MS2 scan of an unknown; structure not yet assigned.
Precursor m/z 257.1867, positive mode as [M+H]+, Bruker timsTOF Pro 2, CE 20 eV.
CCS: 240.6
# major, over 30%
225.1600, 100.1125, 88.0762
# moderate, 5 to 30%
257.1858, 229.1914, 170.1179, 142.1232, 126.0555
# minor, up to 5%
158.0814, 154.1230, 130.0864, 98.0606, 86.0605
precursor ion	C13H25N2O3+
formula	C13H24N2O3
smiles	COCCN1CCC(=O)NC(CC(C)(C)C)C1=O
